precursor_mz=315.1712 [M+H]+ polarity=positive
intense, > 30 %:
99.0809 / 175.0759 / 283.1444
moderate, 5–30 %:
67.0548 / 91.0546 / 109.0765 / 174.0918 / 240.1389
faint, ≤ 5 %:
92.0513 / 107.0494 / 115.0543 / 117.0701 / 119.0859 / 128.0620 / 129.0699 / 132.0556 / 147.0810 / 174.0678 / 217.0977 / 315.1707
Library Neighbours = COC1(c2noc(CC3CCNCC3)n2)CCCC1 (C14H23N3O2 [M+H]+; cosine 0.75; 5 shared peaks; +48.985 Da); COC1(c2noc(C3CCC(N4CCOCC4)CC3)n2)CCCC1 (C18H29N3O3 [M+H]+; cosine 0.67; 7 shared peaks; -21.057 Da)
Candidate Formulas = C16H27O4P (-2.5 ppm), C18H22N2O3 (+2.8 ppm), C17H27ClO3 (-3.0 ppm), C18H25ClF2 (+8.4 ppm); 35 CHNOPSFCl formulas within 10 ppm
Formula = C18H22N2O3
Fragments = 283.1444 C17H19N2O2+, 109.0765 C6H9N2+, 99.0809 C6H11O+, 91.0546 C7H7+, 67.0548 C5H7+
Neutral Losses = CH4O (methanol) to 283.1444
Diagnostic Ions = 107.0494 = hydroxybenzyl; 91.0546 = benzyl/tropylium
Smiles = COC1(c2noc(-c3cc4c(cc3O)CCCC4)n2)CCCC1
Instrument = Bruker timsTOF Pro 2
Collision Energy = stepped 20/40/60 eV
Ccs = 178.5
